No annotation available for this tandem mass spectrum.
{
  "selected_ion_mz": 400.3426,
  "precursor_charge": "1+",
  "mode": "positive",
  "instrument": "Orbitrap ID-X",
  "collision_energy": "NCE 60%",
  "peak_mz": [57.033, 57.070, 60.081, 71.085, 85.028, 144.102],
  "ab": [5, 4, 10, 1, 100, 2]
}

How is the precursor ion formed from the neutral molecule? [M]+
Assignment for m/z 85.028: C4H5O2+
Give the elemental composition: C23H46NO4+
What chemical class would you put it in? Fatty acid esters
Structure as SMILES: CCCCCCCCCCCCCCCC(=O)OC(CC(=O)O)C[N+](C)(C)C
What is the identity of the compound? L-Palmitoylcarnitine
